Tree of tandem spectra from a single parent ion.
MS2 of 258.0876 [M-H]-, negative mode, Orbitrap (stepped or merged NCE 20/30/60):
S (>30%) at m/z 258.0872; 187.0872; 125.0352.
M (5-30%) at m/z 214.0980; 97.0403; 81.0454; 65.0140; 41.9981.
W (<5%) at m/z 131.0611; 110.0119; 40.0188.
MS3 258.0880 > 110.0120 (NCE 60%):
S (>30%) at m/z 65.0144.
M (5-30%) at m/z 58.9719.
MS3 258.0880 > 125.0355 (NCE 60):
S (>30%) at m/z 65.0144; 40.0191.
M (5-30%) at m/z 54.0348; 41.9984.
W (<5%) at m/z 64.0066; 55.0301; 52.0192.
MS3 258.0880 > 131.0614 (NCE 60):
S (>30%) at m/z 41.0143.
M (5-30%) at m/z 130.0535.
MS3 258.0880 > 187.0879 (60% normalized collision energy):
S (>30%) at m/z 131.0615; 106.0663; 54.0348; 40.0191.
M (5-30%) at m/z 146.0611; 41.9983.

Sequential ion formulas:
C13H12N3O3- -(C9H10NO)-> C4H2N2O2-
C13H12N3O3- -(C8H7NO)-> C5H5N2O2-
{"formula": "C13H13N3O3", "smiles": "Cc1ccc(NC(=O)c2cc(C(=O)O)nn2C)cc1"}
